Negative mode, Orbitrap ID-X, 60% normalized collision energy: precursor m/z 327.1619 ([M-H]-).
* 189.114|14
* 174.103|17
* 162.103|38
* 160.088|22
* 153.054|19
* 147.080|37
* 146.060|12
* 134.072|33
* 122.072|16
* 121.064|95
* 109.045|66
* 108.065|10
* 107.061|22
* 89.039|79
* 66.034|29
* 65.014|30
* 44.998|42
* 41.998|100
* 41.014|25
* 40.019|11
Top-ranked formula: C18H21FN4O. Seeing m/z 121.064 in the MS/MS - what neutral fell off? C12H13FNO. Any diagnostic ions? 41.998 = cyanate. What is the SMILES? Cc1cccc(C(=O)N2CCCC(c3n[nH]c(C4CC4)n3)C2)c1F.
